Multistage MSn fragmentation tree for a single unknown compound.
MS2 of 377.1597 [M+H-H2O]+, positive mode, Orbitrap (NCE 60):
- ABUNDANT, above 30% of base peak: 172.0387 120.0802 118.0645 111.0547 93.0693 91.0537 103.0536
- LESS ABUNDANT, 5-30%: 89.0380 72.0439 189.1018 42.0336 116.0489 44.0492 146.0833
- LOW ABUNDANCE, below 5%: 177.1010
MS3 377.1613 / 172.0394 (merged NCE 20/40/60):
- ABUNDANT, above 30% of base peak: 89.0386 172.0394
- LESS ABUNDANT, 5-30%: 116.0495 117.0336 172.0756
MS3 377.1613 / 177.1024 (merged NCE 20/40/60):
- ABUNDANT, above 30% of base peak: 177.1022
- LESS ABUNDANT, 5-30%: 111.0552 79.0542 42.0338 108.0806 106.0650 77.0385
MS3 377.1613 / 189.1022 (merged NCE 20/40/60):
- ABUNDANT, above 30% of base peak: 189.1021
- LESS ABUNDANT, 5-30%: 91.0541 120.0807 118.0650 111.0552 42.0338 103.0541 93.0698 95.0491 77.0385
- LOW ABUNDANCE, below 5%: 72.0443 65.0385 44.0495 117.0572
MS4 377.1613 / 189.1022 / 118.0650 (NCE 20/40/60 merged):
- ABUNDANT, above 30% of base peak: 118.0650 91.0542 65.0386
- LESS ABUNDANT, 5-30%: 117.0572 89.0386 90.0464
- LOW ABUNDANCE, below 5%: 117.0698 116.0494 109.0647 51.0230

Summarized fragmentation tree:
C21H21N4O3+, minus C11H15N3O gives C10H6NO2+
C21H21N4O3+, minus C11H8N2O2 gives C10H13N2O+
C21H21N4O3+, minus C10H8N2O2 gives C11H13N2O+, minus C3H5NO gives C8H8N+
Neutral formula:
C21H22N4O4
Which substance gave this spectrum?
2'-methyl-1-[4-(1,3-oxazol-5-yl)benzoyl]-6',7'-dihydro-2'H-spiro[piperidine-4,5'-pyrano[3,2-c]pyrazol]-7'-ol
Any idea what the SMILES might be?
c1(C(=O)N2CCC3(CC2)CC(O)c2nn(C)cc2O3)ccc(-c2cnco2)cc1
